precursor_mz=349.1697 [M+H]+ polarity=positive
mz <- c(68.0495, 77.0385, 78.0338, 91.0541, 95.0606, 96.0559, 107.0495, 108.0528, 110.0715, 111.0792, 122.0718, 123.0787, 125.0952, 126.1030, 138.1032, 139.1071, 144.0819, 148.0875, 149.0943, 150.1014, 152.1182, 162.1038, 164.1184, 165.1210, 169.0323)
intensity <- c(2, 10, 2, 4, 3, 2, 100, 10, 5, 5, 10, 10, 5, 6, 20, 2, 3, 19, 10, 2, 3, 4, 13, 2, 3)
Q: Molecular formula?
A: C17H24N4O2S
Q: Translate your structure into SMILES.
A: CC(C)c1nc2n(n1)CC(NCc1ccc(S(C)(=O)=O)cc1)CC2
Q: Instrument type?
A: Bruker timsTOF Pro 2
Q: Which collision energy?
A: 60 eV
Q: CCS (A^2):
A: 175.7
